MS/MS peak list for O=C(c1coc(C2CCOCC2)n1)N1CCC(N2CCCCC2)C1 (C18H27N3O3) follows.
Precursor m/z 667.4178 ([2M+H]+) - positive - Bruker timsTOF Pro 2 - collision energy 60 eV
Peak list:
mz,intensity,formula
334.2131,100,C18H28N3O3+
249.1240,81,C13H17N2O3+
306.1817,38,C16H24N3O3+
180.0680,19,
150.0579,5,
182.0906,4,
231.1122,3,C13H15N2O2+
CCS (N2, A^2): 257.8
